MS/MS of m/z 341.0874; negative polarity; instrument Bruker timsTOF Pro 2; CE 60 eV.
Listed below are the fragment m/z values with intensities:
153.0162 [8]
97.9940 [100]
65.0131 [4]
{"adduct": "[M-H]-", "precursor_ion": "C17H14FN4OS-", "formula": "C17H15FN4OS", "rdbe": "12", "smiles": "O=C(NCc1ccccn1)Nc1ncc(Cc2cccc(F)c2)s1", "name": "3-{5-[(3-fluorophenyl)methyl]-1,3-thiazol-2-yl}-1-[(pyridin-2-yl)methyl]urea"}
